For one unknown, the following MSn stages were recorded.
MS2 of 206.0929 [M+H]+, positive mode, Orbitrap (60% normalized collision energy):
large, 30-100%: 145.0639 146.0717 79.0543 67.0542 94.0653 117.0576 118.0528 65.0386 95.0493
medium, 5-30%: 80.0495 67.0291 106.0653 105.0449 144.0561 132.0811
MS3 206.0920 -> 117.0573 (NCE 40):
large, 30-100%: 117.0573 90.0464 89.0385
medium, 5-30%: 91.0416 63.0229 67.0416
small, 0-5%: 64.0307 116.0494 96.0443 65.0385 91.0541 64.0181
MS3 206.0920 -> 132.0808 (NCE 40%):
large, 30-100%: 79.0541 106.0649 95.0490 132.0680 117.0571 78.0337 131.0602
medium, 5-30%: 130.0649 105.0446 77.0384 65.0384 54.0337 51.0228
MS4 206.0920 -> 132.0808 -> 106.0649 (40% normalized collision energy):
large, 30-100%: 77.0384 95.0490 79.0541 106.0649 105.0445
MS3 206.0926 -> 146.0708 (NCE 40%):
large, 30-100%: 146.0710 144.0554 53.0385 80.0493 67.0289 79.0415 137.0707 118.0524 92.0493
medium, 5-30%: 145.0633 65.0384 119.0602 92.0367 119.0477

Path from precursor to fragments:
C10H12N3O2+ -(C2H4O2)-> C8H8N3+
{"formula": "C10H11N3O2", "smiles": "CC(C)c1ccnc2cc(C(=O)O)nn12"}
